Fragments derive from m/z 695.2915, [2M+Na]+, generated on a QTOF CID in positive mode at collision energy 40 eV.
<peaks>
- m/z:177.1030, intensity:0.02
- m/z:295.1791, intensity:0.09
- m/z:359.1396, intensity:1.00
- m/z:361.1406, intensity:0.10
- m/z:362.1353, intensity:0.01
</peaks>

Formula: C17H24N2O3S
Smiles: COCCn1c(S(=O)(=O)Cc2cc(C)cc(C)c2)nc(C)c1C
